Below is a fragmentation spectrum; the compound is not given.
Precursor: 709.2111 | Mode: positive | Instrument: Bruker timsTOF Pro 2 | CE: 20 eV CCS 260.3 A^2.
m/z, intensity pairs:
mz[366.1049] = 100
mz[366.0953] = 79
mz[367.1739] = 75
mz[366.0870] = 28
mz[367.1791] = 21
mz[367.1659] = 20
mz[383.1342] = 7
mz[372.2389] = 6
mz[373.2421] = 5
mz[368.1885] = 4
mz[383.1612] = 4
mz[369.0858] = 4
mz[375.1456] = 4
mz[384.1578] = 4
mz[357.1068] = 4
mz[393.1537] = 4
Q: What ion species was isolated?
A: [2M+Na]+
Q: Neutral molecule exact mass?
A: 343.1103
Q: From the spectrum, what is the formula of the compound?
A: C16H17N5O2S
Q: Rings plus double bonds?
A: 11
Q: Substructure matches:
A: amide; methoxy; benzene ring; thiazole
Q: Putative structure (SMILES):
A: COc1ccccc1CCNC(=O)c1sc(-c2nnc[nH]2)nc1C
